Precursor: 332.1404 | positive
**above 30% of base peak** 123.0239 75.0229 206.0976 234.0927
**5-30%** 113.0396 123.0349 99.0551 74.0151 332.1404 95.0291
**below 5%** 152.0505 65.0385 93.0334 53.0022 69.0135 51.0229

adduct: [M+H]+
formula: C17H18FN3O3
smiles: Cc1cc(NC(=O)C2CCN(C(=O)c3ccccc3F)CC2)no1
name: 1-(2-fluorobenzoyl)-N-(5-methyl-1,2-oxazol-3-yl)piperidine-4-carboxamide
instrument: Orbitrap ID-X, MSn scans merged into one pseudo-MS2
collision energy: stepped or merged NCE 20/30/40/60
